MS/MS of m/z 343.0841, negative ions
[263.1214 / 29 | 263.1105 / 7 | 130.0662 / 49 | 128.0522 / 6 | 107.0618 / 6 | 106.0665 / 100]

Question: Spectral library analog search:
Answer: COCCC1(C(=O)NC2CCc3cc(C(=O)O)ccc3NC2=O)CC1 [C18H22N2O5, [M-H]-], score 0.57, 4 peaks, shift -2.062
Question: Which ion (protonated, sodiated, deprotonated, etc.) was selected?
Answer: [M+Cl]-
Question: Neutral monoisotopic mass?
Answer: 308.1161
Question: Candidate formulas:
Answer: C16H18F2N2S (-3.8 ppm), C18H16N2O3 (-4.5 ppm), C15H17FN2O4 (-8.2 ppm), C7H19ClF2N6O3 (-9.2 ppm); 42 CHNOPSFCl formulas within 10 ppm
Question: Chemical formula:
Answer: C18H16N2O3
Question: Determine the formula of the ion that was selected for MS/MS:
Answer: C18H16ClN2O3-
Question: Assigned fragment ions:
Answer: 263.1214 C17H15N2O-; 130.0662 C9H8N-; 128.0522 C9H6N-; 106.0665 C7H8N-
Question: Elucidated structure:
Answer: O=C(O)Cc1cccc(NC(=O)Cc2c[nH]c3ccccc23)c1
Question: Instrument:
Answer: Bruker timsTOF Pro 2
Question: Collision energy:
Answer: 40 eV
Question: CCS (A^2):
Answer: 252.5
